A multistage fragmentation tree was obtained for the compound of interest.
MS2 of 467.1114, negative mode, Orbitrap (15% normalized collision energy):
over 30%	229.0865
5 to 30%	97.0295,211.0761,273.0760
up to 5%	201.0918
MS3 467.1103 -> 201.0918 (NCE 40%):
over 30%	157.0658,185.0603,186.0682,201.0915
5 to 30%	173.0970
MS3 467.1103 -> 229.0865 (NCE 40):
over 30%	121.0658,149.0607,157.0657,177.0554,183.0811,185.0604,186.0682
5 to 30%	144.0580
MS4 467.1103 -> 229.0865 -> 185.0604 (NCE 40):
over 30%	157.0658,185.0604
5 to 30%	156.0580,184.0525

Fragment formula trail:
C22H24ClO9- -(C9H11ClO7)-> C13H13O2-
C22H24ClO9- -(C8H11ClO6)-> C14H13O3- -(C2H4O)-> C12H9O2-
Question: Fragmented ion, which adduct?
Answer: [M+Cl]-
Question: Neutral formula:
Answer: C22H24O9
Question: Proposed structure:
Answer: C=C1C(=O)OC2C1C(OC(=O)C(=CC)COC(C)=O)C(O)C(C)=C1C(=O)C3OC3(C)C12
